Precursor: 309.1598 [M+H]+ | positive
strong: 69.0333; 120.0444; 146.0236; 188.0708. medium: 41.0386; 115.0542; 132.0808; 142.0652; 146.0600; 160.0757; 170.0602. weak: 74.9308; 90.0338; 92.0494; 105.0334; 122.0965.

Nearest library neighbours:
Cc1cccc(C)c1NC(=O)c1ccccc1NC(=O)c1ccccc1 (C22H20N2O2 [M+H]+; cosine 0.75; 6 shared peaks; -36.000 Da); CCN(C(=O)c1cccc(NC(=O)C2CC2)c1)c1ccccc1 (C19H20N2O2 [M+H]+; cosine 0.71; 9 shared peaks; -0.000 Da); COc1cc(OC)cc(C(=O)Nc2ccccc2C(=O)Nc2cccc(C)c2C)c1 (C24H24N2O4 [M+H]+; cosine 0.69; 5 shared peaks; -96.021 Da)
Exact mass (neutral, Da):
308.1525
What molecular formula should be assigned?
C19H20N2O2
Formula, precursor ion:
C19H21N2O2+
Assigned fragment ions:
188.0708 C11H10NO2+, 170.0602 C11H8NO+, 160.0757 C10H10NO+, 146.0236 C8H4NO2+, 142.0652 C10H8N+, 132.0808 C9H10N+, 120.0444 C7H6NO+, 69.0333 C4H5O+
Do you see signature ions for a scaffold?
105.0334 = benzoyl
Ring/double-bond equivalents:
11
Translate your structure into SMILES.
Cc1ccc(NC(=O)c2ccccc2NC(=O)C2CC2)cc1C
MS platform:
Orbitrap ID-X
Energy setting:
60% (normalized)
